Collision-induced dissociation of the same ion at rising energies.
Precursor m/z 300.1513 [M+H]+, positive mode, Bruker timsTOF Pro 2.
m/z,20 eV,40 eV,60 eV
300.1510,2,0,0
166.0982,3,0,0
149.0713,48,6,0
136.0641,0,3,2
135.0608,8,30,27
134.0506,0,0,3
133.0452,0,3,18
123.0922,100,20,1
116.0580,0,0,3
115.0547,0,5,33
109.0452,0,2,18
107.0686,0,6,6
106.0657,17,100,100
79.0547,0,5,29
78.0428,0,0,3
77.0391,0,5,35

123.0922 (C7H11N2+) rules the low-energy spectrum, and 106.0657 (C7H8N+) rules the high-energy one.
- Peak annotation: 149.0713 C8H9N2O+, 135.0608 C9H8F+, 133.0452 C9H6F+, 123.0922 C7H11N2+, 115.0547 C9H7+, 109.0452 C7H6F+, 106.0657 C7H8N+, 77.0391 C6H5+
- Identify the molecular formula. C17H18FN3O
- Deduced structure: Cc1ccc(CNC(=O)NC2CCc3ccc(F)cc32)nc1
